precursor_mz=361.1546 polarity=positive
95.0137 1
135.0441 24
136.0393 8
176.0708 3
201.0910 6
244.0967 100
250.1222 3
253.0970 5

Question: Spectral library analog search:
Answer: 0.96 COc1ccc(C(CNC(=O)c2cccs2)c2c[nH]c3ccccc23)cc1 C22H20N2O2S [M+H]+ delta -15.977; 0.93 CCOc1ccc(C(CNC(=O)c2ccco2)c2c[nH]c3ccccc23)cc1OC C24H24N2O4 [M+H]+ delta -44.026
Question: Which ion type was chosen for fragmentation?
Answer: [M+H]+
Question: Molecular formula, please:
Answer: C22H20N2O3
Question: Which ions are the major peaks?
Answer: 253.0970 C15H13N2O2+; 244.0967 C14H14NO3+; 136.0393 C7H6NO2+
Question: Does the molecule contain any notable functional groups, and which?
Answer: amide, methoxy, benzene ring, indole, furan
Question: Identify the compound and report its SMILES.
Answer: COc1ccc(C(CNC(=O)c2ccco2)c2c[nH]c3ccccc23)cc1
Question: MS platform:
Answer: Orbitrap ID-X
Question: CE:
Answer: NCE 15%
